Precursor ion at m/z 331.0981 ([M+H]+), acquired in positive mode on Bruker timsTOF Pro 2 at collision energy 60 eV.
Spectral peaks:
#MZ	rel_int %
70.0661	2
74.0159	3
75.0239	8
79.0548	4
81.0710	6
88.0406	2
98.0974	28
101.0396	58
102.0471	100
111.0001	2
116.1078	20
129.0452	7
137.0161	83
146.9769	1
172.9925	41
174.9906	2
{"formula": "C15H20Cl2N2O2", "smiles": "CC(NC(=O)N1CCCC(CO)C1)c1ccc(Cl)cc1Cl"}
